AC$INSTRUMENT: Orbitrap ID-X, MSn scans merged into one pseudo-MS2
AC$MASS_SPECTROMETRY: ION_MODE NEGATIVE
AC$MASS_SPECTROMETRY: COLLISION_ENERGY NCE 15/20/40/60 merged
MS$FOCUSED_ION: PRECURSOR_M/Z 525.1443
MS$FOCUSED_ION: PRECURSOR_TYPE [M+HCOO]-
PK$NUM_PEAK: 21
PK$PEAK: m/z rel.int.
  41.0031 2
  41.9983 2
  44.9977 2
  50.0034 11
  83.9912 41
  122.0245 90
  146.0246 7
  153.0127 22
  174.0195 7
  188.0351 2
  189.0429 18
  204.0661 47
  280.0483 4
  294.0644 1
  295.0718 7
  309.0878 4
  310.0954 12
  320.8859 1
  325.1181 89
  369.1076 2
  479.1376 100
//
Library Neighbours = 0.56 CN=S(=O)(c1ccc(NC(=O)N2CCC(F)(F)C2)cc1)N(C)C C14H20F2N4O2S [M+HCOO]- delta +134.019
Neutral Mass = 480.1467
Formula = C24H24N4O5S
Fragments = 479.1376 C24H23N4O5S-; 309.0878 C17H13N2O4-; 153.0127 C6H5N2OS-; 146.0246 C8H4NO2-; 83.9912 C3H2NS-; 50.0034 C3N-
Neutral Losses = CH2O2 (formic acid from the adduct) to 479.1376
Smiles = COc1cc(Oc2ccnc3cc(OC)c(OC)cc23)ccc1NC(=O)NC(C)c1nccs1
